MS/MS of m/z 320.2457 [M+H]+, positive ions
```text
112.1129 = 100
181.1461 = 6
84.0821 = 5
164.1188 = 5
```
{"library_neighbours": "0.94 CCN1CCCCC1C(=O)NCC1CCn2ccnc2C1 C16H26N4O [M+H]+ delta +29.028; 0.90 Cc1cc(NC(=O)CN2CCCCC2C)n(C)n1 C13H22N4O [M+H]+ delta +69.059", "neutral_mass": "319.2372", "formula": "C17H29N5O", "rdbe": "6", "smiles": "CCN1CCCCC1C(=O)NCCc1nnc2n1CCCCC2", "instrument": "Bruker timsTOF Pro 2", "collision_energy": "40 eV"}
